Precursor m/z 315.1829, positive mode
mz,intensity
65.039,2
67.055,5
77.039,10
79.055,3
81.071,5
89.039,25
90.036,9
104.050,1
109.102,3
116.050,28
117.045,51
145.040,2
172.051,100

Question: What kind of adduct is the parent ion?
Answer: [M+H]+
Question: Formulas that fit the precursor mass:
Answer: C10H22N10S (+2.1 ppm), C8H24FN8O2P (+3.9 ppm), C17H22N4O2 (+4.3 ppm), C13H27FO7 (+4.9 ppm); 26 CHNOPSFCl formulas within 10 ppm
Question: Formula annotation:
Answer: C17H22N4O2
Question: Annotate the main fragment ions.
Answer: 172.051 C9H6N3O+, 81.071 C6H9+, 77.039 C6H5+
Question: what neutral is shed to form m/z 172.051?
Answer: C8H17NO
Question: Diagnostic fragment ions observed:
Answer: 77.039 = phenyl
Question: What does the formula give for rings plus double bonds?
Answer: 9
Question: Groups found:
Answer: amide; alcohol; benzene ring
Question: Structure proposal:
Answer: CC1(CNC(=O)c2cnn(-c3ccccc3)n2)CCCCC1O
Question: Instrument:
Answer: Bruker timsTOF Pro 2
Question: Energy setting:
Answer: 60 eV
Question: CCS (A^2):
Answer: 179.9
